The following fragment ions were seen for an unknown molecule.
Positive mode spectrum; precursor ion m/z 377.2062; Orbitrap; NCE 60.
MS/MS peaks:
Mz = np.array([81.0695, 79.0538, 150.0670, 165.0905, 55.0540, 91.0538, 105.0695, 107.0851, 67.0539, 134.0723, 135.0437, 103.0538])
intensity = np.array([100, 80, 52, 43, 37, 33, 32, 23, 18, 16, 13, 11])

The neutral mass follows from [M+H]+ as 377.2062 - 1.0073 = 376.1989 Da.
formula_candidates=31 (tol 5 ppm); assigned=C20H28N2O5; error=-2.4 ppm; rdbe=8
The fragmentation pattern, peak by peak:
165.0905 C10H13O2+, loss of C10H16N2O3
150.0670 C9H10O2+, loss of C11H19N2O3
105.0695 C8H9+, loss of C12H20N2O5
91.0538 C7H7+, loss of C13H22N2O5; benzyl/tropylium
81.0695 C6H9+, loss of C14H20N2O5
79.0538 C6H7+, loss of C14H22N2O5
55.0540 C4H7+, loss of C16H22N2O5
Q: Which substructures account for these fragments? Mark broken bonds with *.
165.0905 *CCc1ccc(OC)c(OC)c1
150.0670 *Cc1ccc(OC)c(OC)c1
The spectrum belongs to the C20H28N2O5 compound COc1ccc(CCNC(=O)C(=O)NC2CC3(COC(C)C3)C2)cc1OC.
